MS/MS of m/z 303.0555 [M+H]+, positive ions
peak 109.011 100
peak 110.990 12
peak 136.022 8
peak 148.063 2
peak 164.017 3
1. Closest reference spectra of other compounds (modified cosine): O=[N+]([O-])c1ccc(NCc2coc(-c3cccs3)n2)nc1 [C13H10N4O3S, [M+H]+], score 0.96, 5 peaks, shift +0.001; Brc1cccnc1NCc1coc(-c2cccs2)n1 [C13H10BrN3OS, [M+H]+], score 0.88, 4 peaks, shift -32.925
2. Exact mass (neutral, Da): 302.0474
3. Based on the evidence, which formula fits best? C13H10N4O3S
4. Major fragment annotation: 136.022 C7H6NS+
5. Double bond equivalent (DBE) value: 11
6. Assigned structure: O=[N+]([O-])c1cccnc1NCc1coc(-c2cccs2)n1
7. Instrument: Bruker timsTOF Pro 2
8. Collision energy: 40 eV
9. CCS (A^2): 164.3
